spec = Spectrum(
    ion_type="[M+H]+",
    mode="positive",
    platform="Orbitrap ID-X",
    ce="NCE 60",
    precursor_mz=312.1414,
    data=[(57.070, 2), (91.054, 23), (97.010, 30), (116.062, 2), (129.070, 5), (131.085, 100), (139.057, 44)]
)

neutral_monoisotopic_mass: 311.1344. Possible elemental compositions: C19H21NOS (-0.8 ppm), C11H25N3O3S2 (+1.3 ppm), C12H18FN7S (+4.1 ppm); 12 CHNOPSFCl formulas within 5 ppm. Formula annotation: C19H21NOS. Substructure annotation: amide, benzene ring, thiophene. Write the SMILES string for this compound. O=C(NC1CCCc2ccccc21)c1csc2c1CCCC2. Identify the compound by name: N-(1,2,3,4-tetrahydronaphthalen-1-yl)-4,5,6,7-tetrahydro-1-benzothiophene-3-carboxamide.
